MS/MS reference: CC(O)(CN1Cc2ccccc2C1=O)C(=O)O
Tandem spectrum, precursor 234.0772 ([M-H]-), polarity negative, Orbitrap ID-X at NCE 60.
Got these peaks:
<masses>41.0029 41.9981 57.0341 85.0290 87.0082 102.0344 116.0500 131.0370 132.0449 144.0448</masses>
<heights>39 154 342 27 21 244 40 55 999 899</heights>
